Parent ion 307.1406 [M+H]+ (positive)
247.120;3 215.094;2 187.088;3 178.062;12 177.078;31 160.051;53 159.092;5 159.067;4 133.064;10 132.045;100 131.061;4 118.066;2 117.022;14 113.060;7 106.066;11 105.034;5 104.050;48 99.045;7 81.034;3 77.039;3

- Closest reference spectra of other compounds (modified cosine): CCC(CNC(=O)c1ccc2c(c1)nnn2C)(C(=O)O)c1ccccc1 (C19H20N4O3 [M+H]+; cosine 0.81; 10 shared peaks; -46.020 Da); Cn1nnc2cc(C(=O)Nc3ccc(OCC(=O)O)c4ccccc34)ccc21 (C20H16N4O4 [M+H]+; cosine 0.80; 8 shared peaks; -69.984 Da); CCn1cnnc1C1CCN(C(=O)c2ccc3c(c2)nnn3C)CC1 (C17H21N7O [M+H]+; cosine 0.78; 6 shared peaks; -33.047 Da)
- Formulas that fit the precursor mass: C9H21F3N4O2S (-1.3 ppm), C14H18N4O4 (+1.7 ppm), C17H17F3N2 (-3.5 ppm), C10H22F3N2O3P (+4.3 ppm); 28 CHNOPSFCl formulas within 10 ppm
- Molecular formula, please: C14H18N4O4
- Precursor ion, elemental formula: C14H19N4O4+
- Assigned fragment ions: 177.078 C8H9N4O+, 160.051 C8H6N3O+, 159.067 C8H7N4+, 113.060 C6H9O2+, 105.034 C7H5O+, 99.045 C5H7O2+, 77.039 C6H5+
- Are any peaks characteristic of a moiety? 105.034 = benzoyl; 77.039 = phenyl
- SMILES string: COCC(C)(CC(=O)O)NC(=O)c1ccc2c(c1)nnn2C
- Instrument: Bruker timsTOF Pro 2
- CE: 40 eV
- Collision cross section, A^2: 172.4
